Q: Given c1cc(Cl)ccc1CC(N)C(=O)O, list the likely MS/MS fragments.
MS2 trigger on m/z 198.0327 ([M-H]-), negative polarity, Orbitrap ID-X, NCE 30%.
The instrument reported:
m/z 72.0086 68; 125.0161 21; 137.0161 59; 181.0059 100; 198.0321 10.
